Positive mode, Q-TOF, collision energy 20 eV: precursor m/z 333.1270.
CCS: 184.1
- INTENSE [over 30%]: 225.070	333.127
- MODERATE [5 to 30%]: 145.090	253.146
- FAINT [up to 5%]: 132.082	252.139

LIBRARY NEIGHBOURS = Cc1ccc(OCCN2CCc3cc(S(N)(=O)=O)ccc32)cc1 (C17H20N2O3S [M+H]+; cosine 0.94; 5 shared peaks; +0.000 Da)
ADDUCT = [M+H]+
NEUTRAL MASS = 332.1195
CANDIDATE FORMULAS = C17H20N2O3S (+0.8 ppm), C14H18F6O2 (-4.1 ppm), C9H21FN4O6S (+9.5 ppm); 71 CHNOPSFCl formulas within 10 ppm
FORMULA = C17H20N2O3S
SMILES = Cc1ccccc1OCCN1CCc2cc(S(N)(=O)=O)ccc21
